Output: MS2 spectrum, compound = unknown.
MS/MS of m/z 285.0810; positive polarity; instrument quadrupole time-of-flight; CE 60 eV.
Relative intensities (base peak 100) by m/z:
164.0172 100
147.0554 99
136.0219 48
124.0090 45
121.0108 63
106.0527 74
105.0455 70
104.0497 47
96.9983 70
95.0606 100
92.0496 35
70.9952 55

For [M+H]+ the neutral molecule weighs 285.0810 - 1.0073 = 284.0737.
Mass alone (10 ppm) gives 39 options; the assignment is C14H12N4OS, error +1.9 ppm, RDBE 11.
Observed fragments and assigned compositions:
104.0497 C7H6N+, loss of C7H7N3OS
92.0496 C6H6N+, loss of C8H7N3OS
Answer: C14H12N4OS, Cn1cc(-c2csc(-c3cccc(C(N)=O)c3)n2)cn1
